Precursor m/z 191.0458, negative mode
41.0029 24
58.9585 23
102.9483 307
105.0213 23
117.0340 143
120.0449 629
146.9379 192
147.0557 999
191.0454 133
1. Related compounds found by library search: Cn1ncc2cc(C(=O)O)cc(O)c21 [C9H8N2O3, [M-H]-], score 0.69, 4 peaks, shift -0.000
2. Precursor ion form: [M-H]-
3. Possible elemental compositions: C7H10F2N2S (-1.0 ppm), C9H8N2O3 (-2.2 ppm)
4. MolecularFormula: C9H8N2O3
5. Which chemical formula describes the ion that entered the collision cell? C9H7N2O3-
6. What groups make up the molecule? carboxylic acid; furan; pyrazole
7. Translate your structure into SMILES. Cn1cc(-c2ccoc2C(=O)O)cn1
8. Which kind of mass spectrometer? Orbitrap ID-X
9. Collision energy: NCE 15%
